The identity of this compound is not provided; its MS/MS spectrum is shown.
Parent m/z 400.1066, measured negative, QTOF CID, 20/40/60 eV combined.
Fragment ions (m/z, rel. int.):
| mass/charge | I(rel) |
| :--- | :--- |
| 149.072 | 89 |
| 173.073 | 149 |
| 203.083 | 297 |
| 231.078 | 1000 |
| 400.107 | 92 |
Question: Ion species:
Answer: [M-H]-
Question: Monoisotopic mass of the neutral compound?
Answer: 401.1142
Question: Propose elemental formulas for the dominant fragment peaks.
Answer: 231.078 C12H11N2O3-; 203.083 C11H11N2O2-; 149.072 C8H9N2O-
Question: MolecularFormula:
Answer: C20H20ClN3O4
Question: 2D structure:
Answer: c1c(NC(=O)C2CC(=O)N(c3cc(Cl)ccc3OC)C2)cnc2c1COCC2
